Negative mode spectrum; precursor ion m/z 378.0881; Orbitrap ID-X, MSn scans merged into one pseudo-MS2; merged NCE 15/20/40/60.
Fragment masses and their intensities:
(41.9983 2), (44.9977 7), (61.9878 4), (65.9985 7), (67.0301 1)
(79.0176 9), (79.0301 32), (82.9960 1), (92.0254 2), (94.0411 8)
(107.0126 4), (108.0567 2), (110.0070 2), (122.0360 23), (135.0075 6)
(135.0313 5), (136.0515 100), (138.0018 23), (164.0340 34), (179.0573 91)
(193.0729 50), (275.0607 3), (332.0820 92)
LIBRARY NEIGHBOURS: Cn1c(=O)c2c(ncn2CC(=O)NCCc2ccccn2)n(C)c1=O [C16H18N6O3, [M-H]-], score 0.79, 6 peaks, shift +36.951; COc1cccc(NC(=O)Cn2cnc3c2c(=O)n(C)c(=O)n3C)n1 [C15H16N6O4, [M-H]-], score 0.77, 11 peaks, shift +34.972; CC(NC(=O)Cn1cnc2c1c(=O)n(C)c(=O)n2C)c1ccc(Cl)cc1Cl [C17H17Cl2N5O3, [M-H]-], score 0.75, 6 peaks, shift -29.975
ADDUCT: [M+HCOO]-
NEUTRAL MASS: 333.0896
FORMULA: C14H15N5O3S
PRECURSOR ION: C15H16N5O5S-
GROUPS: amide; thiophene; imidazole; pyrimidine
SMILES: c1cscc1CNC(=O)Cn1cnc2c1c(=O)n(C)c(=O)n2C
